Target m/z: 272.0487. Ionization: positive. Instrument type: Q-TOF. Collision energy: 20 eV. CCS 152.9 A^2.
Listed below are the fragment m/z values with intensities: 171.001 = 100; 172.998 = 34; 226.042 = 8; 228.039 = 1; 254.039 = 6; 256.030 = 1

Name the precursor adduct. [M+H]+. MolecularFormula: C12H11ClFNO3. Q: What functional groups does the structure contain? carboxylic acid, amide, benzene ring, aryl fluoride, aryl chloride. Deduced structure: Cc1cc(C(=O)NC2(C(=O)O)CC2)c(Cl)cc1F.
